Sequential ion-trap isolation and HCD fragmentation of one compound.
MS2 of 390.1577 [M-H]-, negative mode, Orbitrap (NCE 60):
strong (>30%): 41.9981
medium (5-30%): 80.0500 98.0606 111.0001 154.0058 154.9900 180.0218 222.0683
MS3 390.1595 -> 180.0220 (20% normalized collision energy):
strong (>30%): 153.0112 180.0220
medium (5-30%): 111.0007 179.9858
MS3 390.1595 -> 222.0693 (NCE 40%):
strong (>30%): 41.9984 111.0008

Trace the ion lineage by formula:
C20H25ClN3O3- -(C11H18N2O2)-> C9H7ClNO-
C20H25ClN3O3- -(C8H12N2O2)-> C12H13ClNO-
Write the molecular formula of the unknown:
C20H26ClN3O3
Deduced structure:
CC(C)N1CC(NC(=O)C2CCCN(C(=O)c3ccc(Cl)cc3)C2)CC1=O
